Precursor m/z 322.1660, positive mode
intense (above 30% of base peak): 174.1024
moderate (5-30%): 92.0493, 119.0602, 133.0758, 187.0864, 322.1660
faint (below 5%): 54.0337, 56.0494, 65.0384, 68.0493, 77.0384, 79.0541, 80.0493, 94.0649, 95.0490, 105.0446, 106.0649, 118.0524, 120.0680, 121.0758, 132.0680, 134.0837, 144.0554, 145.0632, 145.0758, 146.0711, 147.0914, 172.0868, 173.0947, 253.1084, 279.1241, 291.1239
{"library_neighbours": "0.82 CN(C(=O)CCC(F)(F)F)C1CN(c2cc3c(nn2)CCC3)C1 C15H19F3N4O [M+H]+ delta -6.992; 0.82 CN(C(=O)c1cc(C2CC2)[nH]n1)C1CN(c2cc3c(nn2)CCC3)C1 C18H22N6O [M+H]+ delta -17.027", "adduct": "[M+H]+", "neutral_mass": "321.1590", "formula": "C18H19N5O", "fragments": "187.0864 C11H11N2O+; 174.1024 C10H12N3+; 133.0758 C8H9N2+", "rdbe": "12", "smiles": "CN(c1nc2ccccc2o1)C1CN(c2cc3c(nn2)CCC3)C1", "instrument": "Orbitrap ID-X, MSn scans merged into one pseudo-MS2", "collision_energy": "NCE 20/30/40/60 merged"}
